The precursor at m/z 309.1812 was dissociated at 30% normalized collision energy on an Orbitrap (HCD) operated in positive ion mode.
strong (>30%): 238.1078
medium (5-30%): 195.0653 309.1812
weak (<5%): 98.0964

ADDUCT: [M+H]+
FORMULA: C16H24N2O4
SMILES: COc1cc(C(=O)NCCN2CCCC2)cc(OC)c1OC
